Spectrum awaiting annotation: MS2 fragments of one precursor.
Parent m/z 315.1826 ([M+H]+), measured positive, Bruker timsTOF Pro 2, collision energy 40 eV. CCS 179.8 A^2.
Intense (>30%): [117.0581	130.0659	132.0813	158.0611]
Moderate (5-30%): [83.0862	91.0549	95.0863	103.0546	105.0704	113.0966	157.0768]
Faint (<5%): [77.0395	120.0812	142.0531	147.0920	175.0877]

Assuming [M+H]+, subtracting the adduct gives 315.1826 - 1.0073 = 314.1753 Da for the neutral.
Formula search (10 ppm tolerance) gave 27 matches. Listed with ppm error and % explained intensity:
C8H24FN8O2P +3.0 ppm, 91%
C17H22N4O2 +3.3 ppm, 99%
C12H23ClN8 +6.1 ppm, 79%
C10H19FN10O +8.2 ppm, 64%
C22H22N2 -9.5 ppm, 66%
Most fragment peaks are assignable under C17H22N4O2, so it is kept (+3.3 ppm, RDBE 9).
Formulas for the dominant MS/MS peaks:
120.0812 C8H10N+, loss of C9H13N3O2
113.0966 C7H13O+, loss of C10H10N4O
95.0863 C7H11+, loss of C10H12N4O2
91.0549 C7H7+, loss of C10H16N4O2
83.0862 C6H11+, loss of C11H12N4O2
Suggested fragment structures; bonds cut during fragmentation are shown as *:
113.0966 *C1(CCC)CCOC1
91.0549 *c1ccc(C)cc1
The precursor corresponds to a C17H22N4O2 species with structure n1nn(-c2ccc(C)cc2)cc1C(=O)NC1(CCC)CCOC1.
